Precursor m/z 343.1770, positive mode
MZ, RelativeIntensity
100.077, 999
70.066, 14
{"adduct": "[M+H]+", "formula": "C18H22N4O3", "groups": "amide; tertiary amine; nitrile; benzene ring; piperazine; morpholine", "smiles": "N#Cc1ccc(C(=O)N2CCN(C(=O)CN3CCOCC3)CC2)cc1", "instrument": "Bruker timsTOF Pro 2", "collision_energy": "40 eV", "ccs": "185.9"}
